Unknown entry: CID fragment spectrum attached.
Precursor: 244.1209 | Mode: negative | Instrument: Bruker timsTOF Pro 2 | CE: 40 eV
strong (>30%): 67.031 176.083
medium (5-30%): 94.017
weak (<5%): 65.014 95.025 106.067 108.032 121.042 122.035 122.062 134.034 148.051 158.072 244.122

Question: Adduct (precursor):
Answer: [M-H]-
Question: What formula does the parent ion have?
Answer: C12H14N5O-
Question: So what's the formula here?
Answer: C12H15N5O
Question: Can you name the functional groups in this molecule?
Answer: amide, piperidine, pyrazole
Question: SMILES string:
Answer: O=C(c1ccn[nH]1)N1CCCC(n2cccn2)C1
